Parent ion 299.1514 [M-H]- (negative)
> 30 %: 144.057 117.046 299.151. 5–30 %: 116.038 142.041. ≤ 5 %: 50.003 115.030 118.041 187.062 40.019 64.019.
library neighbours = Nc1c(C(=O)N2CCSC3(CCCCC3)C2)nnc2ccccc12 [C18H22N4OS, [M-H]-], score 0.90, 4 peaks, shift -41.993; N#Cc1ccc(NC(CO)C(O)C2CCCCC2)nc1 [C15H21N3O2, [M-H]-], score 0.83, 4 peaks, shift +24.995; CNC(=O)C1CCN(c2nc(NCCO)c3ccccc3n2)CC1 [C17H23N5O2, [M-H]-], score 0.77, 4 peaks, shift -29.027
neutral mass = 300.1586
formula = C16H20N4O2
smiles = O=C(NC1CCC(CO)CC1)c1ccc(-c2cn[nH]c2)cn1
instrument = Orbitrap ID-X, MSn scans merged into one pseudo-MS2
collision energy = NCE 20/40/60 merged
